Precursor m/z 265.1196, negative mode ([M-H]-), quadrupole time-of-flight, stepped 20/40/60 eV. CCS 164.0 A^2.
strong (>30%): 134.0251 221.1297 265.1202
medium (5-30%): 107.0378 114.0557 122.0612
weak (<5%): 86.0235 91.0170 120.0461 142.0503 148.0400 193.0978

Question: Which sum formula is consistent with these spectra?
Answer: C13H18N2O4
Question: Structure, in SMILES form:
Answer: CCN(CC(=O)O)CC(=O)Nc1cccc(OC)c1
